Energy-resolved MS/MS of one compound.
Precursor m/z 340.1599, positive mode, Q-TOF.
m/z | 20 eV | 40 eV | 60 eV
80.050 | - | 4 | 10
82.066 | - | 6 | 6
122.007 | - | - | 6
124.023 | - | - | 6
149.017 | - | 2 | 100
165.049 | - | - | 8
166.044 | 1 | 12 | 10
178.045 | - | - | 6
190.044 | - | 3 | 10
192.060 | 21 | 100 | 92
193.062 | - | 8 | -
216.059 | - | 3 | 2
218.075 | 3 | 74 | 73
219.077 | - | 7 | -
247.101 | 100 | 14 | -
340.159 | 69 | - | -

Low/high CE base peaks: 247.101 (C12H15N4S+) / 149.017 (C7H5N2S+).
Q: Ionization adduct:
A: [M+H]+
Q: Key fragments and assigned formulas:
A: 247.101 C12H15N4S+; 218.075 C11H12N3S+; 192.060 C9H10N3S+; 166.044 C7H8N3S+; 149.017 C7H5N2S+
Q: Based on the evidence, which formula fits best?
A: C18H21N5S
Q: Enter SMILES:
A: Cc1cc2c(N3CCN(CCc4ccccn4)CC3)ncnc2s1
Q: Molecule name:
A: 1-{6-methylthieno[2,3-d]pyrimidin-4-yl}-4-[2-(pyridin-2-yl)ethyl]piperazine
